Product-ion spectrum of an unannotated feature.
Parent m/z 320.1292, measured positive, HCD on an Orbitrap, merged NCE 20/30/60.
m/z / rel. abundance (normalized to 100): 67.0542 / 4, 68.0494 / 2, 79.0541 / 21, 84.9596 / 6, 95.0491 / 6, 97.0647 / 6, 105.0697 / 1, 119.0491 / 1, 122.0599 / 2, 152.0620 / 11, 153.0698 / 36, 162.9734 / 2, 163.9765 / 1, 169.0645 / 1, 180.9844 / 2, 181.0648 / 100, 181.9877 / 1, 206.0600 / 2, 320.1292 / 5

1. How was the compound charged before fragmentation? [M+H-H2O]+
2. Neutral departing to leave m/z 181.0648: C7H9NO2
3. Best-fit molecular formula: C20H19NO4
4. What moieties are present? carboxylic acid, amide, benzene ring
5. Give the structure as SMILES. c1ccc(C(=O)NC2CC3CCC2O3)c(-c2ccccc2C(=O)O)c1
